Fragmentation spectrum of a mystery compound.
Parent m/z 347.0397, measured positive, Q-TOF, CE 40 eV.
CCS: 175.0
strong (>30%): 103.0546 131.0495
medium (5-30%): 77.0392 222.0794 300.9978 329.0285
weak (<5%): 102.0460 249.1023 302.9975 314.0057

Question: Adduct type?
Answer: [M+H]+
Question: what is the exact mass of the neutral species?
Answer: 346.0317
Question: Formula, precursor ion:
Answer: C16H16BrN2O2+
Question: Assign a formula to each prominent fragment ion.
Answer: 329.0285 C16H14BrN2O+, 300.9978 C14H10BrN2O+, 222.0794 C14H10N2O+, 131.0495 C9H7O+, 103.0546 C8H7+, 77.0392 C6H5+
Question: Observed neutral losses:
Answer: H2O (water) to 329.0285
Question: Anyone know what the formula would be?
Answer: C16H15BrN2O2
Question: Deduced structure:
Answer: C=Cc1ccc(C(=O)Nc2cn(CC)cc(Br)c2=O)cc1
